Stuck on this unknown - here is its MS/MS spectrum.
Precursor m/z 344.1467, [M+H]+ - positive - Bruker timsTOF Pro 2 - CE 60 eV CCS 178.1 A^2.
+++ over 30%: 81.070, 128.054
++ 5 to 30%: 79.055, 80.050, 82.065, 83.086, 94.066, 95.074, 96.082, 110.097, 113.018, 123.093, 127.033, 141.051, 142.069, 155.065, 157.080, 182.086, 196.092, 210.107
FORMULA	C15H25N3O2S2
SMILES	CS(=O)(=O)CC1CCCN(c2nc(C3CCCCC3)ns2)C1
